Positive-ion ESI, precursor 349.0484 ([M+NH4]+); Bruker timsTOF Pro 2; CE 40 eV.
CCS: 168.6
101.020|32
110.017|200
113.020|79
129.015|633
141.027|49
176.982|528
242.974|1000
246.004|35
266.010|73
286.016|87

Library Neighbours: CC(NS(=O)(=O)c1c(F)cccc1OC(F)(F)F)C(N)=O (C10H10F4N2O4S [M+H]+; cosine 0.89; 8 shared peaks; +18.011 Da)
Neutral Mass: 331.0138
Formula: C10H9F4NO5S
Fragments: 286.016 C9H8F4NO3S+, 242.974 C7H3F4O3S+, 110.017 C6H3FO+
Rdbe: 5
Groups: carboxylic acid; sulfonamide; benzene ring; trifluoromethyl; aryl fluoride
Smiles: CC(NS(=O)(=O)c1c(F)cccc1OC(F)(F)F)C(=O)O
Name: 2-[2-fluoro-6-(trifluoromethoxy)benzenesulfonamido]propanoic acid
